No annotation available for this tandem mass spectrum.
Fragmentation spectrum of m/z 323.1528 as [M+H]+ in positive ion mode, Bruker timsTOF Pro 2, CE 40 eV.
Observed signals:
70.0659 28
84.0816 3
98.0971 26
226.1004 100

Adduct [M+H]+ -> M = 323.1528 - 1.0073 = 322.1455 Da
We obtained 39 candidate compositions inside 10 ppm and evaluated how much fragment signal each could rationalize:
C17H23ClN2O2 +2.2 ppm, 100%
C13H16F2N8 -3.3 ppm, 100%
C12H24Cl2N6 +4.9 ppm, 100%
C11H18N10S +5.8 ppm, 100%
Candidates C17H23ClN2O2 and C13H16F2N8 share identical fragment coverage; final call C17H23ClN2O2 (+2.2 ppm, RDBE 7).
Subformula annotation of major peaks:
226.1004 C12H17ClNO+, loss of C5H7NO
98.0971 C6H12N+, loss of C11H12ClNO2
70.0659 C4H8N+, loss of C13H16ClNO2; pyrrolinium (proline/pyrrolidine immonium)
For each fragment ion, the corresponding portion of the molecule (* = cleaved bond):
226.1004 *N1CCCC(COc2ccccc2Cl)C1
98.0971 *CC1CCCN(*)C1
70.0659 *C1CCCN1
Conclusion: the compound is O=C(C1CCCN1)N1CCCC(COc2ccccc2Cl)C1, formula C17H23ClN2O2.
